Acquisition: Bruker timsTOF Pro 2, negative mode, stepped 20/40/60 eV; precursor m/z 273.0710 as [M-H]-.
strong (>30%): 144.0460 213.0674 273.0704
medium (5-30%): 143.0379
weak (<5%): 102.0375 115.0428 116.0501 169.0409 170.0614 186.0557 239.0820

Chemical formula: C14H14N2O2S. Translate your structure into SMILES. O=C(c1c[nH]c2ccccc2c1=O)N1CCSCC1.
